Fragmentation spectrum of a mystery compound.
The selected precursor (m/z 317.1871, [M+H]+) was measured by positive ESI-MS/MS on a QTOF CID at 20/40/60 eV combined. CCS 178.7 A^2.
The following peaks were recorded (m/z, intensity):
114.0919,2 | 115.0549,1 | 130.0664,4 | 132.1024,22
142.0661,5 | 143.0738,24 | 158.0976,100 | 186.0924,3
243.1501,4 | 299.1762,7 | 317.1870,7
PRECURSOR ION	C18H25N2O3+
DIAGNOSTIC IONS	130.0664 = indolylmethyl (quinolinium)
FORMULA	C18H24N2O3
GROUPS	carboxylic acid; amide; benzene ring; indole
SMILES	O=C(Cc1c[nH]c2c(CC)cccc12)N(CC)CC(C)C(=O)O
